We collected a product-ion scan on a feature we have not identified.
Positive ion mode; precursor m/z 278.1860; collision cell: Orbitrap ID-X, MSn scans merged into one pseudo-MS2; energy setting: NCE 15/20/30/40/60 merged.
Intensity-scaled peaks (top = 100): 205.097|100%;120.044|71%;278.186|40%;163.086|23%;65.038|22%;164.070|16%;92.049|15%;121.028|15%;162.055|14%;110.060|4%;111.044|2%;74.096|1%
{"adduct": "[M+H]+", "precursor_ion": "C15H24N3O2+", "fragments": "205.097 C11H13N2O2+; 163.086 C9H11N2O+; 120.044 C7H6NO+", "formula": "C15H23N3O2", "class": "Benzenoids > Benzene and substituted derivatives > Benzoic acids and derivatives", "groups": "amide, tertiary amine, benzene ring", "smiles": "CCN(CC)CCNC(=O)c1ccc(NC(C)=O)cc1", "name": "N-Acetylprocainamide"}
